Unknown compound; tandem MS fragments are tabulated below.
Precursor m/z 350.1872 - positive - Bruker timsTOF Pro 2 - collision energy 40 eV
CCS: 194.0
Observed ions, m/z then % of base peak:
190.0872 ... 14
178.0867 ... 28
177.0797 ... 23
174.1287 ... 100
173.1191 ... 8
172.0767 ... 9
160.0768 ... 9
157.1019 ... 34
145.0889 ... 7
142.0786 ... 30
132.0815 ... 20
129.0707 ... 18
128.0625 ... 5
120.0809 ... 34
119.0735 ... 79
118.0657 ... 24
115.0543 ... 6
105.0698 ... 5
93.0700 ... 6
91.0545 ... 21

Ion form [M+H]+; neutral M computed as 350.1872 - 1.0073 = 349.1799.
38 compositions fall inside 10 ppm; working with C21H23N3O2 (+2.6 ppm; RDBE 12).
MS2 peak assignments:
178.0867 C10H12NO2+, loss of C11H12N2
177.0797 C10H11NO2+, loss of C11H13N2
174.1287 C12H16N+, loss of C9H8N2O2
120.0809 C8H10N+, loss of C13H14N2O2
119.0735 C8H9N+, loss of C13H15N2O2
118.0657 C8H8N+, loss of C13H16N2O2
91.0545 C7H7+, loss of C14H17N3O2; benzyl/tropylium
Identified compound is N-({4-[(1H-1,3-benzodiazol-1-yl)methyl]phenyl}methyl)-2-(cyclopropylmethoxy)acetamide; C21H23N3O2; O=C(COCC1CC1)NCc1ccc(Cn2cnc3ccccc32)cc1
